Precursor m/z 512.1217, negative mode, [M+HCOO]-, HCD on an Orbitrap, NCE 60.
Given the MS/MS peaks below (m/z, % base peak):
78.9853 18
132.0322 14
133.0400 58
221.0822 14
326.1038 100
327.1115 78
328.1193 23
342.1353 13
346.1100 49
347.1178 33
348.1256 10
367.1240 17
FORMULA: C20H20F3N5O3S
SMILES: N(c1ccc(O)cc1)c1ncc(C(F)(F)F)c(NCc2cccc(N(C)S(C)(=O)=O)c2)n1
